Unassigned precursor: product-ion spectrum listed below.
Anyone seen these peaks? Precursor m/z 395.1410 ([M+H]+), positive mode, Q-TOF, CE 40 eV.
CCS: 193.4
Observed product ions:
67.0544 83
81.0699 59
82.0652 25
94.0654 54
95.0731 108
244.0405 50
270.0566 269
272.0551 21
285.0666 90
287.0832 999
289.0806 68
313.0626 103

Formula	C20H21F3N2OS
Groups	amide; benzene ring; piperidine; thiazole; trifluoromethyl
Smiles	FC(F)(F)c1ccc2sc(C3CCN(C(=O)CC4C=CCC4)CC3)nc2c1
